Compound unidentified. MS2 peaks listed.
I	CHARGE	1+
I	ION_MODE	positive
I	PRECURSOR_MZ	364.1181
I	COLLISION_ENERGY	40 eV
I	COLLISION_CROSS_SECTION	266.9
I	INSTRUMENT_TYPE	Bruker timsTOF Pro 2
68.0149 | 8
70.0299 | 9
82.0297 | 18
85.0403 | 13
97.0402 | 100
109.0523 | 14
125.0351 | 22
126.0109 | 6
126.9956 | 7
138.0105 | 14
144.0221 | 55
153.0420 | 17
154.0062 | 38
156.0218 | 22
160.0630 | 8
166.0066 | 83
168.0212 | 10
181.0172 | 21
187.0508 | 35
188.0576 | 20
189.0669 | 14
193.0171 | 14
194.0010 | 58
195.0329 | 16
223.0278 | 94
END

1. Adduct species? [M+H]+
2. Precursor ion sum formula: C16H19ClN5O3+
3. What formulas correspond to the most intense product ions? 194.0010 C9H5ClNO2+, 168.0212 C8H7ClNO+, 166.0066 C8H5ClNO+, 156.0218 C7H7ClNO+, 154.0062 C7H5ClNO+, 144.0221 C6H7ClNO+, 138.0105 C7H5ClN+, 126.9956 C6H4ClO+
4. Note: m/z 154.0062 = C7H5ClNO+
5. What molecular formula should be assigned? C16H18ClN5O3
6. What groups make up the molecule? amide, benzene ring, aryl chloride
7. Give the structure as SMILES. NC(=O)Cn1cc(C(=O)Nc2cc(Cl)ccc2OCC2CCC2)nn1
